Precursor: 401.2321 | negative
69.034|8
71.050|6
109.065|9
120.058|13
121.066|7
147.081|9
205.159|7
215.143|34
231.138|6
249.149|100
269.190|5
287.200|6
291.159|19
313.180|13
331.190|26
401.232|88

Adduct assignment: [M-H]-. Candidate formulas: C14H36Cl2N8O (+1.2 ppm), C15H33F3N6OS (+1.3 ppm), C13H36ClN8O2P (+1.6 ppm), C24H34O5 (-3.1 ppm), C20H30F4N4 (-3.2 ppm); 30 CHNOPSFCl formulas within 5 ppm. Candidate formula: C24H34O5. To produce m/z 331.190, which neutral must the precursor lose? C4H6O. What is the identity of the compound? dehydrocholic acid. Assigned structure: CC(CCC(=O)O)C1CCC2C3C(=O)CC4CC(=O)CCC4(C)C3CC(=O)C12C. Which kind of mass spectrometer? Orbitrap ID-X, MSn scans merged into one pseudo-MS2. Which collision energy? merged NCE 20/40/45/60.
